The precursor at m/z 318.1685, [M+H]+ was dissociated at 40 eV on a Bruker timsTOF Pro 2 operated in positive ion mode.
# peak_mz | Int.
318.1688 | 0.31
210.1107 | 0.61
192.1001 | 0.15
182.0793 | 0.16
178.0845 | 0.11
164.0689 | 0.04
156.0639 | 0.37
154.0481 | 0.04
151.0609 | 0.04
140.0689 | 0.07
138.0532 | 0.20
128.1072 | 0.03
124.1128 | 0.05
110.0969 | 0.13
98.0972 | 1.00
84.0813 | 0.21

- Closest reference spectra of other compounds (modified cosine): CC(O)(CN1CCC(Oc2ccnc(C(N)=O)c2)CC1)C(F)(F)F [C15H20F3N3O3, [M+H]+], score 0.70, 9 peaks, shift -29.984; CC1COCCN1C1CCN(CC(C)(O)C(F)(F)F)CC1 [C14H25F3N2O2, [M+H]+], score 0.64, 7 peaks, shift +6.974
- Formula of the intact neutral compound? C16H22F3NO2
- Major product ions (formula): 210.1107 C9H15F3NO+; 156.0639 C5H9F3NO+; 138.0532 C5H7F3N+; 98.0972 C6H12N+; 84.0813 C5H10N+
- What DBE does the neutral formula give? 5
- Groups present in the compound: alcohol; tertiary amine; benzene ring; piperidine; trifluoromethyl
- In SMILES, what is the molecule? FC(F)(F)CC(O)CN1CCC(Oc2ccc(C)cc2)CC1
